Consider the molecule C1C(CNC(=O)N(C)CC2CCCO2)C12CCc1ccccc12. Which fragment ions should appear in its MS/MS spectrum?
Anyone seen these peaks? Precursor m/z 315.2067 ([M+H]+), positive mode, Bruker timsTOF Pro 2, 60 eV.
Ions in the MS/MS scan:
67.0543 54 C5H7+
68.0495 45 C4H6N+
70.0654 97 C4H8N+
82.0650 27 C5H8N+
83.0490 30 C5H7O+
83.0730 34 C5H9N+
85.0648 100 C5H9O+
98.0967 100 C6H12N+
114.0923 13 C6H12NO+
115.0549 48 C9H7+
116.1077 63 C6H14NO+
127.0546 21 C10H7+
128.0626 66 C10H8+
129.0703 96 C10H9+
141.0706 15 C11H9+
142.0778 30 C11H10+
CCS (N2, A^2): 172.3
